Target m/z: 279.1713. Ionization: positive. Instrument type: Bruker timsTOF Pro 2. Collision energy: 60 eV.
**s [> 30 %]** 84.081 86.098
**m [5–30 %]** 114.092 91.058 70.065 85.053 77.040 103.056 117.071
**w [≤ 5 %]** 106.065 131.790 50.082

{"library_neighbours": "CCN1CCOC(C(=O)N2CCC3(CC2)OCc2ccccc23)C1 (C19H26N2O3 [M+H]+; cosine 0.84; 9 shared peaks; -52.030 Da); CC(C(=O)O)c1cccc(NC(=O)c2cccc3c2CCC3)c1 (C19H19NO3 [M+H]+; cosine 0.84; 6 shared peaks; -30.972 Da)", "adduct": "[M+H]+", "formula": "C15H22N2O3", "precursor_ion": "C15H23N2O3+", "diagnostic_ions": "77.040 = phenyl", "groups": "amide; alcohol; tertiary amine; benzene ring; morpholine", "smiles": "CCN1CCOC(C(=O)Nc2ccc(CCO)cc2)C1", "name": "4-ethyl-N-[4-(2-hydroxyethyl)phenyl]morpholine-2-carboxamide"}
